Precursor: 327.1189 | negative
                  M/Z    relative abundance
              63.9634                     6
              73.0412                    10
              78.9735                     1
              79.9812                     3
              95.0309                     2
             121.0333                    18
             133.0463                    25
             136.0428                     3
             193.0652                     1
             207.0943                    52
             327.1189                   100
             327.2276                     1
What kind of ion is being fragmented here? [M-H]-. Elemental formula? C15H21FN2O3S. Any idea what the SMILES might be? CCCCS(=O)(=O)NCC(=O)NC1CCc2c(F)cccc21. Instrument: Bruker timsTOF Pro 2. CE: 20/40/60 eV combined. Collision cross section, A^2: 181.1.
